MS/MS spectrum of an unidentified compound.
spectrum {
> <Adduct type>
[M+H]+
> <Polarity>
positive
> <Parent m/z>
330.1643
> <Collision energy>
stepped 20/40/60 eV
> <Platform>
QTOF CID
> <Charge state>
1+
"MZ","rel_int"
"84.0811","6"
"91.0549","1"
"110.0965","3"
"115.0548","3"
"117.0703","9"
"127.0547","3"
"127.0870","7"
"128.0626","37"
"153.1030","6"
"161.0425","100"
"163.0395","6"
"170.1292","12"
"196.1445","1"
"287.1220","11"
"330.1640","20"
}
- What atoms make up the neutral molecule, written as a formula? C18H23N3OS
- Identify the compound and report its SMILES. CC(NC(=O)NCC1=CCN(C)CC1)c1cc2ccccc2s1
